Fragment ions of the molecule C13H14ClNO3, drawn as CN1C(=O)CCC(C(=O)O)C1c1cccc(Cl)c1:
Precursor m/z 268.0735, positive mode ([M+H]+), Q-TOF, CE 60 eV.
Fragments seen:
strong (>30%): 115.0548 116.0625 125.0163 127.0547 128.0627 149.0158
medium (5-30%): 89.0390 114.0468 130.0764 154.0420
CCS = 159.8
